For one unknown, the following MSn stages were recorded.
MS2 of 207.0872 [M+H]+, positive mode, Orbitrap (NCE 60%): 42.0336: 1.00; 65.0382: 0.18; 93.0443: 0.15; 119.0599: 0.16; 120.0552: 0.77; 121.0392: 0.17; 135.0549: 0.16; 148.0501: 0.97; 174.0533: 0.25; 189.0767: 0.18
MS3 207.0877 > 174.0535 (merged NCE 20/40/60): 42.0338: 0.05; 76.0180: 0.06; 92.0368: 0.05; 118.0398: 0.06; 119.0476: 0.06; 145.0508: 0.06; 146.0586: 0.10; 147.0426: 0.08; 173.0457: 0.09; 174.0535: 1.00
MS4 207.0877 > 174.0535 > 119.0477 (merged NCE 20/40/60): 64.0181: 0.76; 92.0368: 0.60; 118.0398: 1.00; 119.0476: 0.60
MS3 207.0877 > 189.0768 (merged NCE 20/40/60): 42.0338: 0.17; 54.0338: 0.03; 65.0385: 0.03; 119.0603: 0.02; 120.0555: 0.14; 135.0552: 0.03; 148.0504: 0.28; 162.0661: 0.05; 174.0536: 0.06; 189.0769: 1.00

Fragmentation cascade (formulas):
C9H11N4O2+ -(CH5O)-> C8H6N4O+ -(C2HNO)-> C6H5N3+
C9H11N4O2+ -(H2O)-> C9H9N4O+
formula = C9H10N4O2
smiles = Cn1cc(-c2nn(C)cc2C(=O)O)cn1
